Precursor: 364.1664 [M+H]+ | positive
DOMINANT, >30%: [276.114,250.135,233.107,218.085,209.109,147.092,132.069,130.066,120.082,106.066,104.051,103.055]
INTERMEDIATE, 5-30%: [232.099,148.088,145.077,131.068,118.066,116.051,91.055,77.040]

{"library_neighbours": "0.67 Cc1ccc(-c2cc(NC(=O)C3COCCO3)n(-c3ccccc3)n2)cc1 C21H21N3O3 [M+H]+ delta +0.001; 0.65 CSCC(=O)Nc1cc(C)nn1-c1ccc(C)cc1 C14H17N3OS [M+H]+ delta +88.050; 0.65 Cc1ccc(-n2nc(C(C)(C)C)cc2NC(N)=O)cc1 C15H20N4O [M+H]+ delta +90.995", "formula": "C21H21N3O3", "fragments": "276.114 C17H14N3O+; 250.135 C16H16N3+; 233.107 C16H13N2+; 218.085 C15H10N2+; 91.055 C7H7+", "smiles": "Cc1ccccc1-n1nc(-c2ccccc2)cc1NC(=O)C1COCCO1", "instrument": "Bruker timsTOF Pro 2", "collision_energy": "60 eV", "ccs": "190.4"}
